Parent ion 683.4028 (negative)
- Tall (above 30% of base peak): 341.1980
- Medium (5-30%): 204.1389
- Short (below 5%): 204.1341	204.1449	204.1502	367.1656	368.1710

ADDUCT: [2M-H]-
FORMULA: C19H26N4O2
FRAGMENTS: 341.1980 C19H25N4O2-, 204.1389 C13H18NO-
RDBE: 9
SMILES: Cc1cc(NC(=O)N2CCC(CCc3ccc(O)cc3)CC2)n(C)n1
INSTRUMENT: Bruker timsTOF Pro 2
COLLISION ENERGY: stepped 20/40/60 eV
CCS: 256.6
